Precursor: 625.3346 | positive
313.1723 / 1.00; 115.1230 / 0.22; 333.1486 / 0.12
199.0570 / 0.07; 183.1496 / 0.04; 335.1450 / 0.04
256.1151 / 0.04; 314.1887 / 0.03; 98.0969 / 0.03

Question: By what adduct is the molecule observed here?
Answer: [2M+H]+
Question: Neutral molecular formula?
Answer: C16H22F2N2O2
Question: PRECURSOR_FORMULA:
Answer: C32H45F4N4O4+
Question: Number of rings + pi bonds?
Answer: 6
Question: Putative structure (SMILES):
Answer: CC1CN(C(=O)CCCOc2ccc(F)cc2F)CC(C)N1
Question: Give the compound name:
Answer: 4-(2,4-difluorophenoxy)-1-(3,5-dimethylpiperazin-1-yl)butan-1-one
Question: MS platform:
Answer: Bruker timsTOF Pro 2
Question: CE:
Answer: stepped 20/40/60 eV
Question: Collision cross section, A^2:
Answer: 243.4
